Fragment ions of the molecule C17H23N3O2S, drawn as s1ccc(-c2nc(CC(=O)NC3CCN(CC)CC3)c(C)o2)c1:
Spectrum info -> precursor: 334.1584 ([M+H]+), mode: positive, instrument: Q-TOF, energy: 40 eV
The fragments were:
over 30%: 206.028 [C10H8NO2S+], 178.033 [C9H8NOS+], 112.112 [C7H14N+]
5 to 30%: 205.043 [C10H9N2OS+], 110.990, 110.097 [C7H12N+], 110.006, 84.081 [C5H10N+]
up to 5%: 334.159 [C17H24N3O2S+], 155.119 [C8H15N2O+]
